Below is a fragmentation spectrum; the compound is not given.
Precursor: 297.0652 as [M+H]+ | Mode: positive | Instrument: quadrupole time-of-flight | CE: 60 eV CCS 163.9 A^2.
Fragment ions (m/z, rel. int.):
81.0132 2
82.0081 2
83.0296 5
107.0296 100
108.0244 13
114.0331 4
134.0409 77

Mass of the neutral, [M+H]+ basis: 297.0652 - 1.0073 = 296.0579 Da
Taking C14H8F4N2O from the 61 candidates at 10 ppm (+2.2 ppm error, RDBE 10).
With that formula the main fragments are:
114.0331 C8H4N+, loss of C6H5F4NO
107.0296 C7H4F+, loss of C7H5F3N2O
Substructures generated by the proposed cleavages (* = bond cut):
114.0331 *Cc1ccc(C#N)cc1*
107.0296 *Cc1ccc(*)cc1F
All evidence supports C14H8F4N2O with the connectivity N#Cc1ccc(Cn2cc(C(F)(F)F)ccc2=O)c(F)c1.
